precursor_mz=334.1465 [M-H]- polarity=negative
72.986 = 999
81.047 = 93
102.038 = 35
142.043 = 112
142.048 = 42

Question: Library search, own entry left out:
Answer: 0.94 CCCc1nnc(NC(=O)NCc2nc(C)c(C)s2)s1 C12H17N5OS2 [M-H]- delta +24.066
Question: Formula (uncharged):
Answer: C14H21N7OS
Question: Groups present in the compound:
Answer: urea
Question: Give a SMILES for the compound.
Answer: CCCc1nnc(NC(=O)NCc2nnc3n2CCCCC3)s1
Question: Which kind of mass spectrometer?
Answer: Bruker timsTOF Pro 2
Question: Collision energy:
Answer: 60 eV
Question: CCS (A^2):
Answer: 183.9
